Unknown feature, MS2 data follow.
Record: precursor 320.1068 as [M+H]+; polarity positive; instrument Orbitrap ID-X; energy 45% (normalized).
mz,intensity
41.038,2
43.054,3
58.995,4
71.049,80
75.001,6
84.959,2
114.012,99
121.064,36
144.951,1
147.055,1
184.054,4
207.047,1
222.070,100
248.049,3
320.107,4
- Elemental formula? C15H17N3O3S
- Key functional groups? amide; methoxy; benzene ring
- Putative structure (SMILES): COc1ccc(Cc2nnc(NC(=O)C3CCCO3)s2)cc1
